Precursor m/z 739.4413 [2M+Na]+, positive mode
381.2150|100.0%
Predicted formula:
C21H30N2O3
Instrument:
Bruker timsTOF Pro 2
Which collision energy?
40 eV
Collision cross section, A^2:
266.0
